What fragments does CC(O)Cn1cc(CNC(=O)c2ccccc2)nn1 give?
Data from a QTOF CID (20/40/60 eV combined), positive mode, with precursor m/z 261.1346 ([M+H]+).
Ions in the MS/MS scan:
- Dominant, >30%: 77.0391 [C6H5+], 105.0339 [C7H5O+]
- Intermediate, 5-30%: 94.0655 [C6H8N+], 112.0760, 122.0604 [C7H8NO+], 261.1351 [C13H17N4O2+]
- Minor, <5%: 68.0502, 130.0869, 158.0604
Ion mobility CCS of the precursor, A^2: 162.6
